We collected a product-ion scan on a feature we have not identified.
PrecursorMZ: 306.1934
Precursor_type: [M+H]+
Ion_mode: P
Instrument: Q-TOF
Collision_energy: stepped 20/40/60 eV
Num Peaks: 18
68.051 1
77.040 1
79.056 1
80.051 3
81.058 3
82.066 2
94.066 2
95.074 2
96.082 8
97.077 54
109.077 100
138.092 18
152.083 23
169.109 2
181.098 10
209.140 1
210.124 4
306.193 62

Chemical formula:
C15H23N5O2
Inferred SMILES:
CCC(NC(=O)NCc1c(C)n[nH]c1C)c1c(C)noc1C
